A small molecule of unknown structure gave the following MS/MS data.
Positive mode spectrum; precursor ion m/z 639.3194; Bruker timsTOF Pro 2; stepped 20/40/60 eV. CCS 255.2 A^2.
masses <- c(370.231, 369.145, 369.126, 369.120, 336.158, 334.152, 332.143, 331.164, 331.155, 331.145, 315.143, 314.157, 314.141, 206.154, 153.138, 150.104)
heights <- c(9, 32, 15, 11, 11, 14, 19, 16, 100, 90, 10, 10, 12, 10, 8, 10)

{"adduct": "[2M+Na]+", "formula": "C18H20N4O", "smiles": "CN(C)c1ccccc1CNC(=O)Cn1ncc2ccccc21"}
